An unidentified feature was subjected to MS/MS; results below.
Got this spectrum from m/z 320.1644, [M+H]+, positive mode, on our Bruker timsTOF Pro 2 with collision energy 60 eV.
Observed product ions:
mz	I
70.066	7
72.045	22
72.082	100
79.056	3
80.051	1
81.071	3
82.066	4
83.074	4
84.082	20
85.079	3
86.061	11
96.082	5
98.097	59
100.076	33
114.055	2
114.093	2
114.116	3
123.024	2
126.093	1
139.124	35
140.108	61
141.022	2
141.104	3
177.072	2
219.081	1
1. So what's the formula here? C13H25N3O4S
2. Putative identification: 2-[(4-acetyl-2,2-dimethylpiperazin-1-yl)sulfonyl]-N,N-dimethylpropanamide
3. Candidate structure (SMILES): O=S(=O)(C(C)C(=O)N(C)C)N1CCN(C(C)=O)CC1(C)C
